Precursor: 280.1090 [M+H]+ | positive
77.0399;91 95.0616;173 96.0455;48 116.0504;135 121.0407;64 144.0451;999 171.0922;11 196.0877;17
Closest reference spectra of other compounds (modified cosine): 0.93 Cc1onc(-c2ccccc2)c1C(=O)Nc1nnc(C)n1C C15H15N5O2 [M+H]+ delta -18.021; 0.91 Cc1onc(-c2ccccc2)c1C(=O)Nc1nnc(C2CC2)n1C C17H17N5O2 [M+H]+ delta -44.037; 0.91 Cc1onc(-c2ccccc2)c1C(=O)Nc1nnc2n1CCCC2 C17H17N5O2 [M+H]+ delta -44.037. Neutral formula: C16H13N3O2. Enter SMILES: C(=O)(Nc1ccncc1)c1c(-c2ccccc2)noc1C. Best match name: 5-methyl-3-phenyl-N-(pyridin-4-yl)-1,2-oxazole-4-carboxamide. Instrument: Bruker timsTOF Pro 2. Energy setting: 40 eV. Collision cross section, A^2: 166.2.
